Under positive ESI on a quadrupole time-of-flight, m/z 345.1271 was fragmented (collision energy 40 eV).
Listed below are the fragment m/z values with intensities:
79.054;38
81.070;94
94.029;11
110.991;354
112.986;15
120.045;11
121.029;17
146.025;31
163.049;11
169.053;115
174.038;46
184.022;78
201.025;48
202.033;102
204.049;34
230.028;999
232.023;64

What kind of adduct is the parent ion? [M+H]+. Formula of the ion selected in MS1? C18H21N2O3S+. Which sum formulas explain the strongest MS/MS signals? 230.028 C12H8NO2S+; 169.053 C11H7NO+; 110.991 C5H3OS+. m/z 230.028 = C12H8NO2S+. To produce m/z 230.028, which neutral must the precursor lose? C6H13NO. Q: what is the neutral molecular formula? C18H20N2O3S. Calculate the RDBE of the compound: 10. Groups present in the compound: amide, alcohol, benzene ring, thiophene. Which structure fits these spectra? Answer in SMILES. O=C(NC1CCC(O)CC1)c1cccc(NC(=O)c2cccs2)c1. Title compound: N-{3-[(4-hydroxycyclohexyl)carbamoyl]phenyl}thiophene-2-carboxamide.
